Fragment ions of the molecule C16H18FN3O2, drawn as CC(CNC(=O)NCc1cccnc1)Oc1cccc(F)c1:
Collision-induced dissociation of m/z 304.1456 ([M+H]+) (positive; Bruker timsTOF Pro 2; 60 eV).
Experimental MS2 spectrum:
strong (>30%): 93.058 107.061 135.056
medium (5-30%): 79.042 80.050 92.050 121.041 150.066
weak (<5%): 65.039 67.042
Ion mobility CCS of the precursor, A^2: 164.5
